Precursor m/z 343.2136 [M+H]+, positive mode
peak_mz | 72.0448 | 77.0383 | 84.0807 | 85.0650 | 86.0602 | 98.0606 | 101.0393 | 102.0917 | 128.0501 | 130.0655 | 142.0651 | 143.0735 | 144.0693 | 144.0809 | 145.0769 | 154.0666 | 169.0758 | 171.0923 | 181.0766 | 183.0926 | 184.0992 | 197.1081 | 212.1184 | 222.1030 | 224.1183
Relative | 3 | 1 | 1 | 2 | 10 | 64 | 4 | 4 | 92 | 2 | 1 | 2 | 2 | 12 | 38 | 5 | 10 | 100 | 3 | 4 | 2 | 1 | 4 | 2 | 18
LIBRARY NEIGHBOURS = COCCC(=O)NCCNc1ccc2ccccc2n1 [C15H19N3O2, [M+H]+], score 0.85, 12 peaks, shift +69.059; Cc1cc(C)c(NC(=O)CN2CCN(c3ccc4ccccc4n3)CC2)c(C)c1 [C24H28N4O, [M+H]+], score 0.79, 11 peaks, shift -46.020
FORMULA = C19H26N4O2
FRAGMENTS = 171.0923 C11H11N2+; 128.0501 C9H6N+; 98.0606 C5H8NO+
SMILES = CC(C)(C)C(=O)NCCC(=O)NCCNc1ccc2ccccc2n1
INSTRUMENT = Bruker timsTOF Pro 2
COLLISION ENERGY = 60 eV
CCS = 182.9
